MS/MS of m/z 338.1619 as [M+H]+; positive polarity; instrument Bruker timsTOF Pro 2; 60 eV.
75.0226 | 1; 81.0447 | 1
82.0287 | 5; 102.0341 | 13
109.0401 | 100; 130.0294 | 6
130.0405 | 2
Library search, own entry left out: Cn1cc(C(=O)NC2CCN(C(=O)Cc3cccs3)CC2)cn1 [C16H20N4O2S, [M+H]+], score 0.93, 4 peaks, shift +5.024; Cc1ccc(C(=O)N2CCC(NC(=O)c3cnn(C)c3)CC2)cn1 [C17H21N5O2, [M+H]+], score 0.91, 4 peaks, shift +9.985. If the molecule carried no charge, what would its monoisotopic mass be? 337.1539. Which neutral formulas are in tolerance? C15H20FN5O3 (-1.2 ppm), C18H19N5O2 (+2.2 ppm), C10H23F4N5OS (-3.9 ppm), C13H20ClN9 (+4.8 ppm), C15H25F2NO3S (+6.8 ppm); 37 CHNOPSFCl formulas within 10 ppm. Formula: C18H19N5O2. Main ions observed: 130.0294 C8H4NO+; 109.0401 C5H5N2O+; 102.0341 C7H4N+. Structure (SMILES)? Cn1cc(C(=O)NC2CCN(C(=O)c3ccc(C#N)cc3)CC2)cn1.
